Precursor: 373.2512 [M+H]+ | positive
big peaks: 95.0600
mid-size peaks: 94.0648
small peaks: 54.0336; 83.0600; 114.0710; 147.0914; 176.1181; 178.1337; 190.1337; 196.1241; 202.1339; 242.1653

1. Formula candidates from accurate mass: C20H29FN6 (+0.4 ppm), C19H36N2O3S (-2.0 ppm), C17H30F2N6O (-2.7 ppm); 14 CHNOPSFCl formulas within 5 ppm
2. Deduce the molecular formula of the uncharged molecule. C20H29FN6
3. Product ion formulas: 114.0710 C6H9FN+, 95.0600 C5H7N2+, 94.0648 C6H8N+
4. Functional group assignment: tertiary amine; pyrrolidine; imidazole; pyrimidine
5. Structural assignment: Cc1nc2c(c(N(C)CC3CC(F)CN3Cc3nccn3C)n1)CCCC2
6. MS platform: Orbitrap ID-X
7. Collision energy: 60% (normalized)
